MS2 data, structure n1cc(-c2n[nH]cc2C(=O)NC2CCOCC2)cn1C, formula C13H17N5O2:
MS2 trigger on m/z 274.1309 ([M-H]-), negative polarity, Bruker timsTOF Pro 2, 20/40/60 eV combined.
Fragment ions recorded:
[(105.033 28); (106.042 18) (C5H4N3-); (120.057 5) (C6H6N3-); (131.036 10) (C6H3N4-); (132.044 7); (147.068 75) (C7H7N4-); (206.092 2); (233.105 6) (C11H13N4O2-); (274.131 100) (C13H16N5O2-)]
Collision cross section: 172.4
